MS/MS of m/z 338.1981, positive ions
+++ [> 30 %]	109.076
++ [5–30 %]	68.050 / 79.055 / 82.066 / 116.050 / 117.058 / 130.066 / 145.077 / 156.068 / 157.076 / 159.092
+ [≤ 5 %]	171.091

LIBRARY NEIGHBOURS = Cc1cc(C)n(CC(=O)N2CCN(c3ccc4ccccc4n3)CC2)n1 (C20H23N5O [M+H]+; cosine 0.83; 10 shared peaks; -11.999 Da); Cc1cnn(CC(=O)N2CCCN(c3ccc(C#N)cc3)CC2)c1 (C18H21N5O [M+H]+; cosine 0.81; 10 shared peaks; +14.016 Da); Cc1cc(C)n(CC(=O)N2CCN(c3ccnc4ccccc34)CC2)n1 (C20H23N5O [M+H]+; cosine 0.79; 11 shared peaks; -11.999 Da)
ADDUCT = [M+H]+
NEUTRAL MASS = 337.1903
CANDIDATE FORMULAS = C16H32FNOS2 (-0.3 ppm), C19H23N5O (+1.7 ppm), C15H31NO5S (-4.4 ppm), C13H28ClN5O3 (+8.2 ppm), C19H28FNOS (+9.7 ppm); 23 CHNOPSFCl formulas within 10 ppm
FORMULA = C19H23N5O
FRAGMENTS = 130.066 C9H8N+; 117.058 C8H7N+; 109.076 C6H9N2+
GROUPS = amide; aniline nitrogen; benzene ring; indole; piperazine; pyrazole
SMILES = Cc1cc(C)n(CC(=O)N2CCN(c3cccc4[nH]ccc34)CC2)n1
INSTRUMENT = Bruker timsTOF Pro 2
COLLISION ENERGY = 60 eV
CCS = 183.1
